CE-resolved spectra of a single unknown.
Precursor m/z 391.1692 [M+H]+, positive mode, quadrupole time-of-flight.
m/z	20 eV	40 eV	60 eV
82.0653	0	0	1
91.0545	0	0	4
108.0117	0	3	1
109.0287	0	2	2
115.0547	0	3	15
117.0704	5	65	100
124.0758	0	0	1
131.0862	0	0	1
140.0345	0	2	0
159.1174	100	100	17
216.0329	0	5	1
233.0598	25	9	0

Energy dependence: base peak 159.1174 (C12H15+) at low CE -> 117.0704 (C9H9+) at high CE.
1. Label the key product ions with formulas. 159.1174 C12H15+; 117.0704 C9H9+; 115.0547 C9H7+
2. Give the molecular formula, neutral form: C20H26N2O4S
3. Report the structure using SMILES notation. Cc1oc(S(=O)(=O)N(C)C)cc1C(=O)NC1CCc2ccc(C(C)C)cc21
4. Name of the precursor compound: 5-(dimethylsulfamoyl)-2-methyl-N-[6-(propan-2-yl)-2,3-dihydro-1H-inden-1-yl]furan-3-carboxamide
